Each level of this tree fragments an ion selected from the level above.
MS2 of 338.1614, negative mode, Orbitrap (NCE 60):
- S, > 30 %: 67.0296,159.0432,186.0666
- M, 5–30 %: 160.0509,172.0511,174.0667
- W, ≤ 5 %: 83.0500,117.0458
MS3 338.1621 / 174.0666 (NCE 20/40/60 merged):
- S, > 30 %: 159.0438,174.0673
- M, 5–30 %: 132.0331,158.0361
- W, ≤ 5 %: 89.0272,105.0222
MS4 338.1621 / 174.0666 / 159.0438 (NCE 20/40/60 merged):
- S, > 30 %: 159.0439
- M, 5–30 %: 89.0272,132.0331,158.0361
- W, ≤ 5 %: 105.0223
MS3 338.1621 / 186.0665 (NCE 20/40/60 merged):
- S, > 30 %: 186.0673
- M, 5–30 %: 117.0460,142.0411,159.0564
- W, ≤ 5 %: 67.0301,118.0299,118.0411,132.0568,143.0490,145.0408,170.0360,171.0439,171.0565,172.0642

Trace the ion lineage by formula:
C18H20N5O2-, minus C9H12N2O gives C9H8N3O-, minus CH3 gives C8H5N3O-
C18H20N5O2-, minus C8H12N2O gives C10H8N3O-
Question: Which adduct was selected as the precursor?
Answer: [M-H]-
Question: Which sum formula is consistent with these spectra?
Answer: C18H21N5O2
Question: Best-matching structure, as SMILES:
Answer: C1C(Cn2ccnc2)CC(O)C1Nc1ncnc2c(OC)cccc12
